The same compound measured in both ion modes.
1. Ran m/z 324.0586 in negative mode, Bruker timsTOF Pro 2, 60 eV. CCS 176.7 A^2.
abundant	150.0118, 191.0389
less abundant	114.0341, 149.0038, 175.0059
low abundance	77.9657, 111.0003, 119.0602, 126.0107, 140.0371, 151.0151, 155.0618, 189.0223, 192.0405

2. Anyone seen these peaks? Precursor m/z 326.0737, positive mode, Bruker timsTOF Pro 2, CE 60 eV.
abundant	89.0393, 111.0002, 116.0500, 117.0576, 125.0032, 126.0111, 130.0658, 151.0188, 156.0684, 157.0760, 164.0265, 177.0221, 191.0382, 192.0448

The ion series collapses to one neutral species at 325.0659 from 324.0586 as [M-H]-; 325.0664 from 326.0737 as [M+H]+.
Formula: C14H16ClN3O2S
Fragments: from the [M+H]+ precursor, 191.0382 C10H8ClN2+, 177.0221 C9H6ClN2+, 157.0760 C10H9N2+, 156.0684 C10H8N2+, 111.0002 C6H4Cl+
Smiles: Cc1c(S(=O)(=O)NC2(C)CC2)cnn1-c1ccc(Cl)cc1
